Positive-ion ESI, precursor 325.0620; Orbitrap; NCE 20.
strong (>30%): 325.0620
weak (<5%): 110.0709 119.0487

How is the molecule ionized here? [M+H]+. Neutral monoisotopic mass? 324.0545. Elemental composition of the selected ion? C14H15Cl2N4O+. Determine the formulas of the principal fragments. 110.0709 C5H8N3+. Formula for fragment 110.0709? C5H8N3+. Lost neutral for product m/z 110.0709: C9H7Cl2NO. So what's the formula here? C14H14Cl2N4O. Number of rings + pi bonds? 9. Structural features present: amide, benzene ring, imidazole, aryl chloride. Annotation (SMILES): CC(C(=O)Nc1cc(Cl)ccc1Cl)N1CCn2ccnc21.
